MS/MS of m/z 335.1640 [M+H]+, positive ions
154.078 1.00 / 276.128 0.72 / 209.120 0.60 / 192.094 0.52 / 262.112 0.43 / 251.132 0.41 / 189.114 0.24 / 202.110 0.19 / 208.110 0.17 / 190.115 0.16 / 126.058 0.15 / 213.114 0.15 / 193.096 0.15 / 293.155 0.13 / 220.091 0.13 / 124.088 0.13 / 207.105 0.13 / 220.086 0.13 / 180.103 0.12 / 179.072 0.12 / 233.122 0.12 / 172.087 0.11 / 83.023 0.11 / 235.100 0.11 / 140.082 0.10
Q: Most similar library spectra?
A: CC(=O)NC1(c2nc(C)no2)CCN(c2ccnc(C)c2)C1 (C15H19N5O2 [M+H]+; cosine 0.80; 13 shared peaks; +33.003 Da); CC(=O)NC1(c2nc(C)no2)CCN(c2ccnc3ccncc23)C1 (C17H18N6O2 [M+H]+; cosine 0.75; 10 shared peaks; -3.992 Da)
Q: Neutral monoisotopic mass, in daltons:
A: 334.1554
Q: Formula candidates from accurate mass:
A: C10H22F4N6S (+1.3 ppm), C15H19FN6O2 (+4.1 ppm), C18H18N6O (+7.5 ppm); 45 CHNOPSFCl formulas within 10 ppm
Q: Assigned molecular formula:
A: C15H19FN6O2
Q: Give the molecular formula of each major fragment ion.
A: 276.128 C13H15FN5O+, 262.112 C12H13FN5O+, 209.120 C10H14FN4+, 192.094 C10H11FN3+, 154.078 C7H9FN3+
Q: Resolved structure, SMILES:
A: CCc1ncnc(N2CCC(NC(C)=O)(c3nc(C)no3)C2)c1F
Q: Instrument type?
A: Bruker timsTOF Pro 2
Q: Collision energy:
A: 40 eV
